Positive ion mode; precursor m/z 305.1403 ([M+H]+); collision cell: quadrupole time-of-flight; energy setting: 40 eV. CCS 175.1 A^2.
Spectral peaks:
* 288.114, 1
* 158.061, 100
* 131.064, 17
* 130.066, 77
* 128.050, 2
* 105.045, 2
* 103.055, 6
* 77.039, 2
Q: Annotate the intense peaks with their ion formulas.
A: 158.061 C10H8NO+; 130.066 C9H8N+
Q: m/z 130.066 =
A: C9H8N+
Q: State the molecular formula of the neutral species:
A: C18H16N4O
Q: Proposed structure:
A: Cn1ccc2c(C(=O)NCc3cn4ccccc4n3)cccc21
